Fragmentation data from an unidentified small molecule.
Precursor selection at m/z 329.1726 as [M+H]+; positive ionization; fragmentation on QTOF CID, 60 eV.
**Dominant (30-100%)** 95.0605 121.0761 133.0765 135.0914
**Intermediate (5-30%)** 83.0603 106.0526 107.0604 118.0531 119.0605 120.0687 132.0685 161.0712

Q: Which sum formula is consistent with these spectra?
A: C16H20N6O2
Q: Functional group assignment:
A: amide, lactam, imidazole, pyrazole
Q: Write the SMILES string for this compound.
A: O=C(Nc1cn[nH]c1)C1CCC(=O)N(C2CC2)C1c1nccn1C
